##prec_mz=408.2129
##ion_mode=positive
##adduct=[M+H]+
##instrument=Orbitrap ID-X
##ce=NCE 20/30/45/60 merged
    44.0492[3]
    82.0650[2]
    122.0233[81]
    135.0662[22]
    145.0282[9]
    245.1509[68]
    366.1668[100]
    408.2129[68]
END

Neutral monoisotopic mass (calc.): 407.2070
Proposed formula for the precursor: C21H26N7O2+
Determine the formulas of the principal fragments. 366.1668 C18H20N7O2+; 245.1509 C12H17N6+; 145.0282 C9H5O2+; 135.0662 C6H7N4+; 122.0233 C6H4NO2+
How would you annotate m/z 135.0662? C6H7N4+
So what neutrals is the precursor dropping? C3H6 (propene) to 366.1668
Predicted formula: C21H25N7O2
Ring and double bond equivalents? 13
Structural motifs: amide, pyridine, pyrrolidine
Structural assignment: Cc1nnc2ccc(N3CC4CN(C(=O)c5ccc(OC(C)C)nc5)CC4C3)nn12
